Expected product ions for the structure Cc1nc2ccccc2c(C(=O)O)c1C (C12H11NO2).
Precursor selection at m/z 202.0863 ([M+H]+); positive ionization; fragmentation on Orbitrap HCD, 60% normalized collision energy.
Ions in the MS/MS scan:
```
(91.054,394)
(115.054,900)
(129.070,369)
(130.065,264) [C9H8N+]
(131.073,246)
(142.065,245) [C10H8N+]
(143.073,694) [C10H9N+]
(156.081,506) [C11H10N+]
(157.089,522) [C11H11N+]
(158.096,1000) [C11H12N+]
(174.091,750) [C11H12NO+]
(202.086,226) [C12H12NO2+]
```
